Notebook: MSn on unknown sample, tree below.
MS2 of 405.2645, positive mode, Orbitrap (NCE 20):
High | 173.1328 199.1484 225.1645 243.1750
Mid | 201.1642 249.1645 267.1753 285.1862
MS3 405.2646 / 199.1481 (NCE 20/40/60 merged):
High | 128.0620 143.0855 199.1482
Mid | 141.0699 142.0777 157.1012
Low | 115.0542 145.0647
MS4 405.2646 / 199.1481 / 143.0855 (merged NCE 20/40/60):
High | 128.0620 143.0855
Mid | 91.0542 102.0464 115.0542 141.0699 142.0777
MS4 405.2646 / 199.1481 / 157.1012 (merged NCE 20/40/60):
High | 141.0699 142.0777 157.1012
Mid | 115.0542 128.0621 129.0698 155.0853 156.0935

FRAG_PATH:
C24H37O5+, minus C9H18O5 gives C15H19+, minus C4H8 gives C11H11+
C24H37O5+, minus C9H18O5 gives C15H19+, minus C3H6 gives C12H13+
Adduct: [M+H]+. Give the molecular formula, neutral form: C24H36O5. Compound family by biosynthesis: Polyketides; Cyclic polyketides. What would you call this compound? lovastatin. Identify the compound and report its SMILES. CCC(C)C(=O)OC1CC(C)C=C2C=CC(C)C(CCC3CC(O)CC(=O)O3)C21. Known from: Aspergillus terreus, Monascus ruber and 3 more.
